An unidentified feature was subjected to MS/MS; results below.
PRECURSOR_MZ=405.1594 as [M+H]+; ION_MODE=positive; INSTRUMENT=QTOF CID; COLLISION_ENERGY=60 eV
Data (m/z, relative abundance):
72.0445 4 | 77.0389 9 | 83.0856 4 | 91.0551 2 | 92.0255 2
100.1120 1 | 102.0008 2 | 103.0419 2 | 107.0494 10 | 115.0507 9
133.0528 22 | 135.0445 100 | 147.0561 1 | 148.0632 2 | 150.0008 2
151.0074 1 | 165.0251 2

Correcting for [M+H]+, the parent compound comes out at 405.1594 - 1.0073 = 404.1521 Da.
Mass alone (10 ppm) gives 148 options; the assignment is C19H24N4O4S, error +0.7 ppm, RDBE 10.
Going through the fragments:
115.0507 C4H7N2O2+, loss of C15H18N2O2S
107.0494 C7H7O+, loss of C12H18N4O3S
83.0856 C6H11+, loss of C13H14N4O4S
77.0389 C6H5+, loss of C13H20N4O4S; phenyl
72.0445 C3H6NO+, loss of C16H19N3O3S
Which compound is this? 1-cyclohexyl-3-(2-{[5-(4-methoxyphenyl)-1,3,4-oxadiazol-2-yl]sulfanyl}propanoyl)urea, C19H24N4O4S, SMILES N(C(=O)NC1CCCCC1)C(=O)C(C)Sc1nnc(-c2ccc(OC)cc2)o1.
